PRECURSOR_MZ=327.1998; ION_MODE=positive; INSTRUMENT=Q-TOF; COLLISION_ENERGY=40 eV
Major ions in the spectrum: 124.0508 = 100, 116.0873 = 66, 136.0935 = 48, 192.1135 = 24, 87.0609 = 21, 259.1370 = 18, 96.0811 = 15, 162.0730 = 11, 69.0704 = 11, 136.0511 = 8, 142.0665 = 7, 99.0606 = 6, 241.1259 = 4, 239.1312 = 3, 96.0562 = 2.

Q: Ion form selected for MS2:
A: [M+H]+
Q: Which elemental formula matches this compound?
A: C16H24F2N4O
Q: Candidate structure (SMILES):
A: FC1(F)CCCN(C(=O)Nc2cc(C)n(C(C)C3CC3)n2)CC1
